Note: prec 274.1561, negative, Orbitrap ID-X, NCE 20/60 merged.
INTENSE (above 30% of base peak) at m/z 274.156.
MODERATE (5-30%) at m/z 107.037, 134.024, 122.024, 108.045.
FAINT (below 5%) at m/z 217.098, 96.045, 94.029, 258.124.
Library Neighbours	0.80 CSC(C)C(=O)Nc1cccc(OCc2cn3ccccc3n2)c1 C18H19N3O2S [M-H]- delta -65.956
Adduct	[M-H]-
Candidate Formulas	C15H21N3O2 (0.0 ppm), C8H21N9S (-2.5 ppm), C10H22ClN7 (+3.1 ppm), C10H21F4N3O (+4.7 ppm); 5 CHNOPSFCl formulas within 5 ppm
Formula	C15H21N3O2
Fragments	217.098 C12H13N2O2-; 134.024 C7H4NO2-; 108.045 C6H6NO-; 107.037 C6H5NO-
Smiles	CN1CC2CN(C(=O)Cc3cncc(O)c3)CC2(C)C1
